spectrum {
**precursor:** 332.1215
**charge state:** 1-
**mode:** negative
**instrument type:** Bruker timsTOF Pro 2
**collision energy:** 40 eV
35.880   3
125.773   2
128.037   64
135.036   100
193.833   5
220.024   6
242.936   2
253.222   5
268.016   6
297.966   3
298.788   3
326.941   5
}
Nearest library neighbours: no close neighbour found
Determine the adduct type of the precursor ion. [M-H]-
Composition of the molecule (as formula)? C17H17F2N3O2
Compound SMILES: O=C(O)c1cccnc1CN1CCN(c2cc(F)ccc2F)CC1
Compound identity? 2-{[4-(2,5-difluorophenyl)piperazin-1-yl]methyl}pyridine-3-carboxylic acid
